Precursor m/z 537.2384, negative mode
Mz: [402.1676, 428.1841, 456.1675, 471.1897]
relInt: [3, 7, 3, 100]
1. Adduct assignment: [M-H]-
2. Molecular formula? C28H35ClN6O3
3. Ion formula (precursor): C28H34ClN6O3-
4. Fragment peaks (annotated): 471.1897 C23H28ClN6O3-, 428.1841 C22H27ClN5O2-
5. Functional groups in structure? amide, methoxy, tertiary amine, aniline nitrogen, benzene ring, morpholine, pyrimidine
6. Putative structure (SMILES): C1Cc2c(ccc(Nc3ncc(Cl)c(NC4C5C=CC(C5)C4C(N)=O)n3)c2OC)CCC1N1CCOCC1
7. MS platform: Orbitrap ID-X
8. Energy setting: 30% (normalized)
